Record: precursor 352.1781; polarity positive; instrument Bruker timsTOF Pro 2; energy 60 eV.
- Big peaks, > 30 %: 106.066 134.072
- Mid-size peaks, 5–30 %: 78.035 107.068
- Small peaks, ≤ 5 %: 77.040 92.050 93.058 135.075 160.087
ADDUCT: [M+H]+
FORMULA: C19H21N5O2
RDBE: 12
SMILES: CC(=O)NC(C)C(=O)Nc1nc2ccccc2n1CCc1ccccn1
